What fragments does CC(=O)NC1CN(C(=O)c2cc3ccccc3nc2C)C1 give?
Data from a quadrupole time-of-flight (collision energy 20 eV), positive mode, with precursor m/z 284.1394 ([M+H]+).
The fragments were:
idx	ProductMz	RA %
1	284.140	57
2	243.114	5
3	199.087	6
4	170.061	100
5	142.066	6
6	116.072	8
7	98.061	3
